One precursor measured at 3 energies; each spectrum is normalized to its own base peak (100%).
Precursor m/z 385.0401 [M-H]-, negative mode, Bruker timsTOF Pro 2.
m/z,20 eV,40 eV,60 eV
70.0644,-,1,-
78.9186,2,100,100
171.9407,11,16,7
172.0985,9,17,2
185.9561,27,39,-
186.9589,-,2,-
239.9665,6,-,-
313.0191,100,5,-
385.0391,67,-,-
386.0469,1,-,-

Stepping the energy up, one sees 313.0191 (C12H14BrN2O3-) lose its lead to 78.9186 (Br-).
Q: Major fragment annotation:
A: 313.0191 C12H14BrN2O3-; 185.9561 C6H5BrNO-; 172.0985 C8H14NO3-; 171.9407 C5H3BrNO-; 78.9186 Br-
Q: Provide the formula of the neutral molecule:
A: C15H19BrN2O5
Q: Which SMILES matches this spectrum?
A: O=C(O)CCN(CC1CCCO1)C(=O)Cn1cc(Br)ccc1=O
